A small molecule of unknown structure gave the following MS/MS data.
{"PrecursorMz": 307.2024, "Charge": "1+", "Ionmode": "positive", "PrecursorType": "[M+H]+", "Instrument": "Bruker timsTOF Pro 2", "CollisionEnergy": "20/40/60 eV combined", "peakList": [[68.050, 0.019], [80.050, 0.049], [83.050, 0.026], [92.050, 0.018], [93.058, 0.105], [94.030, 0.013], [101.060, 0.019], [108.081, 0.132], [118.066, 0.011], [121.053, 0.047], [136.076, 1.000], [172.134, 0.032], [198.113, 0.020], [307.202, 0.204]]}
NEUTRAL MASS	306.1943
PRECURSOR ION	C17H27N2O3+
FRAGMENTS	172.134 C9H18NO2+, 136.076 C8H10NO+, 121.053 C7H7NO+, 108.081 C7H10N+, 93.058 C6H7N+, 80.050 C5H6N+
FORMULA	C17H26N2O3
GROUPS	amide, morpholine
SMILES	CCC1CN(C(=O)c2cc[nH]c2C(C)C)CC2(CCOC2)O1
